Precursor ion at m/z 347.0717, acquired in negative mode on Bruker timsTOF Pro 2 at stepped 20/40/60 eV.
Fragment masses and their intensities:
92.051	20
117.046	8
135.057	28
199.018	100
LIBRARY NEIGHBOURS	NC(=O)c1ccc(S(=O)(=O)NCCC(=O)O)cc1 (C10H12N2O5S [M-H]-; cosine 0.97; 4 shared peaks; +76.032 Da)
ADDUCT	[M-H]-
FORMULA	C16H16N2O5S
SMILES	c1ccc(C(CNS(=O)(=O)c2ccc(C(N)=O)cc2)C(=O)O)cc1
